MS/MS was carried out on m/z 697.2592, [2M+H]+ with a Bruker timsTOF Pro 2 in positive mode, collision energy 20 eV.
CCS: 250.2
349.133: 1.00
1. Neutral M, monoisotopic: 348.1256
2. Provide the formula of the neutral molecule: C16H20N4O3S
3. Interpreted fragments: 349.133 C16H21N4O3S+
